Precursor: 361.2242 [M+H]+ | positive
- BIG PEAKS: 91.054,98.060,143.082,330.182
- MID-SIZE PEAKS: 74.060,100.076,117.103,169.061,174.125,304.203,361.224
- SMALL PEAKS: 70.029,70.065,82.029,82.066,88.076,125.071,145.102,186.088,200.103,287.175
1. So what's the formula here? C19H28N4O3
2. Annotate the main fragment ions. 330.182 C18H24N3O3+; 143.082 C6H11N2O2+; 91.054 C7H7+
3. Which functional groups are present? urea, benzene ring, morpholine
4. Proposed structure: CNC(=O)NCC1CN(C(=O)NCC2(c3ccccc3)CCC2)CCO1
5. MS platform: Bruker timsTOF Pro 2
6. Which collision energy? stepped 20/40/60 eV
7. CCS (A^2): 186.9
